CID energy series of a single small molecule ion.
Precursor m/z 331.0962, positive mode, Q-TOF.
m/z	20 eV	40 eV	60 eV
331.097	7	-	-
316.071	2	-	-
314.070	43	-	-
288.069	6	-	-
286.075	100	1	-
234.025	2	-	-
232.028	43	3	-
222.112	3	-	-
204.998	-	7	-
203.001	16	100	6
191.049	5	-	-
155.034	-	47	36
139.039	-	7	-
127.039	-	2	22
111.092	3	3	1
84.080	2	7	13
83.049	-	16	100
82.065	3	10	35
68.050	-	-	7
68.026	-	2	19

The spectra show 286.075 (C12H16NO5S+) as the strongest signal at low energy, with 83.049 (C5H7O+) taking its place at high energy.
Which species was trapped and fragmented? [M+H]+. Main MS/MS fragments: 314.070 C13H16NO6S+; 286.075 C12H16NO5S+; 232.028 C8H10NO5S+; 203.001 C7H7O5S+; 127.039 C6H7O3+; 84.080 C5H10N+; 83.049 C5H7O+; 82.065 C5H8N+. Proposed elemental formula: C13H18N2O6S. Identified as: methyl 4-[(4-carbamoylpiperidin-1-yl)sulfonyl]-5-methylfuran-2-carboxylate. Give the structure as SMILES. O(C)C(=O)c1cc(S(=O)(=O)N2CCC(C(N)=O)CC2)c(C)o1.
